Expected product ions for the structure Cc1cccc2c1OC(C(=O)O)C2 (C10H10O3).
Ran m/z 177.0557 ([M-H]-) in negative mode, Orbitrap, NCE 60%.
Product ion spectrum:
(131.0496 25)
(132.0573 33)
(133.0652 100)
